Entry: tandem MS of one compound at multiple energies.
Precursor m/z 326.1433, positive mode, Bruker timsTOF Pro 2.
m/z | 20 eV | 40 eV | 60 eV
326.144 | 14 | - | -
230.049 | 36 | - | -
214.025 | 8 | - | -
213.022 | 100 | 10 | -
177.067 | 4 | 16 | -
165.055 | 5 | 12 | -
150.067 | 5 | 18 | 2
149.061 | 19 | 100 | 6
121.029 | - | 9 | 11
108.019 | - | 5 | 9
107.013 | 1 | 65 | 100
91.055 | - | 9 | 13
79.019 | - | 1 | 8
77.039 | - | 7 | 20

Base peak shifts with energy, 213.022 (C9H9O4S+) first, then 107.013 (C6H3O2+) at the top of the ramp.
ADDUCT	[M+H]+
FRAGMENTS	230.049 C9H12NO4S+; 213.022 C9H9O4S+; 149.061 C9H9O2+; 121.029 C7H5O2+; 107.013 C6H3O2+; 91.055 C7H7+; 77.039 C6H5+
FORMULA	C16H23NO4S
SMILES	O=S(=O)(NCC1CCCCC1)c1ccc2c(c1)OCCCO2
